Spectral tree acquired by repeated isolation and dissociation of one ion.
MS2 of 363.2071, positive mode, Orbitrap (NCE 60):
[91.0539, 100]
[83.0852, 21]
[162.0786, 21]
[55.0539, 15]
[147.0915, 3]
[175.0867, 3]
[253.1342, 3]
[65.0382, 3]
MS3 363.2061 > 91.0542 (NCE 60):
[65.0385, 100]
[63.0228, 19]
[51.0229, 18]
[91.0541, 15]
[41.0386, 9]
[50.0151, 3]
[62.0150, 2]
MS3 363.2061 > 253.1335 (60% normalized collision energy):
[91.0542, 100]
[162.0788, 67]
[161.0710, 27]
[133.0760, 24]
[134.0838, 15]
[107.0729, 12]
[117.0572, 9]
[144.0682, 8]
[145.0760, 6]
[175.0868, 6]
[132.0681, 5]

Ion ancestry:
C23H27N2O2+ -(C16H20N2O2)-> C7H7+
C23H27N2O2+ -(C7H10O)-> C16H17N2O+
- Ion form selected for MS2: [M+H]+
- From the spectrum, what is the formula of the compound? C23H26N2O2
- Please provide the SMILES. O=C(Nc1ccc2c(c1)CCC(=O)N2Cc1ccccc1)C1CCCCC1
